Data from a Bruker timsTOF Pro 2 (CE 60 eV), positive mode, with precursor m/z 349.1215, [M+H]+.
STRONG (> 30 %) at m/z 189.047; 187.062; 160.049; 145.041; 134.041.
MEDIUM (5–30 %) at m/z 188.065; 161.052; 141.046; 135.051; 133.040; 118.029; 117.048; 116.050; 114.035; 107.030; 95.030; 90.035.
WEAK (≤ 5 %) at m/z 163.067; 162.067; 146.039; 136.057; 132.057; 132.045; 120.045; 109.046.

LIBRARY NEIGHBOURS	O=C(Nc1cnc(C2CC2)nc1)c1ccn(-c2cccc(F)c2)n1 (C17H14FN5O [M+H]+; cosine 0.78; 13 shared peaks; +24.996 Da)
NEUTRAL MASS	348.1135
FORMULA	C18H13FN6O
SMILES	c1(C(=O)Nc2ccc(-c3nnc[nH]3)cc2)ccn(-c2ccccc2F)n1
